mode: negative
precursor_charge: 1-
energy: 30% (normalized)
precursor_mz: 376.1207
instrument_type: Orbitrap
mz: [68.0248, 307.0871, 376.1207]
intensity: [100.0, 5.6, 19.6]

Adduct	[M-H]-
Neutral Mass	377.1288
Candidate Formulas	C10H22F3N7OS2 (+0.1 ppm), C20H16FN5O2 (-2.2 ppm), C11H24FN3O8S (+3.1 ppm), C22H19NO5 (+4.4 ppm); 56 CHNOPSFCl formulas within 5 ppm
Formula	C20H16FN5O2
Precursor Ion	C20H15FN5O2-
Groups	amide; benzene ring; pyridine; aryl fluoride
Name	N-[5-(4-fluorophenoxy)isoquinolin-8-yl]-3-(1H-1,2,3-triazol-1-yl)propanamide
Smiles	O=C(CCn1ccnn1)Nc1ccc(Oc2ccc(F)cc2)c2ccncc12
